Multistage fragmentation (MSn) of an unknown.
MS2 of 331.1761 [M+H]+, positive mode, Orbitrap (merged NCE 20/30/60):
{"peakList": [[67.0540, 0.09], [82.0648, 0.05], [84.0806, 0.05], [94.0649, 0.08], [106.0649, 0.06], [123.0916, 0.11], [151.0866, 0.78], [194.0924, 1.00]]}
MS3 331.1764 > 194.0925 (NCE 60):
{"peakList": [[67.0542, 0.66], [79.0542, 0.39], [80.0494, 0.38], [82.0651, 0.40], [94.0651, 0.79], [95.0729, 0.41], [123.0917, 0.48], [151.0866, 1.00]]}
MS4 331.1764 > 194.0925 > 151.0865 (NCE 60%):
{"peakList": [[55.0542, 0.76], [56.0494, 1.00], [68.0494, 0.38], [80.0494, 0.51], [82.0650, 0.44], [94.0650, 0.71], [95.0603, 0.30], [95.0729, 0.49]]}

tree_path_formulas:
C17H23N4O3+ -(C8H11NO)-> C9H12N3O2+ -(CHNO)-> C8H11N2O+
FORMULA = C17H22N4O3
SMILES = COc1ccc(C)cc1NC(=O)N1CCC(c2cc(N)on2)CC1
NAME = 4-(5-AMINO-1,2-OXAZOL-3-YL)-N-(2-METHOXY-5-METHYLPHENYL)PIPERIDINE-1-CARBOXAMIDE
